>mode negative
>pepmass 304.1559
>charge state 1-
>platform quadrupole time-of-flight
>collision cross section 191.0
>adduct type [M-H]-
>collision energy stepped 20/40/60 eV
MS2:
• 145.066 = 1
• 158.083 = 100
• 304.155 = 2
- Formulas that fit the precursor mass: C17H23NO4 (+1.5 ppm), C12H23F4NO3 (+5.8 ppm), C18H24FNS (+6.0 ppm), C10H20FN7O3 (+6.6 ppm), C7H22ClF2N9 (-7.5 ppm); 18 CHNOPSFCl formulas within 10 ppm
- Anyone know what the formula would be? C17H23NO4
- Formula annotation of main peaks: 158.083 C7H12NO3-
- Key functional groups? carboxylic acid; amide; benzene ring
- Which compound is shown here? 2-[2-(2,5-dimethylphenyl)-N-(oxan-4-yl)acetamido]acetic acid
- What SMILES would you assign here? Cc1ccc(C)c(CC(=O)N(CC(=O)O)C2CCOCC2)c1
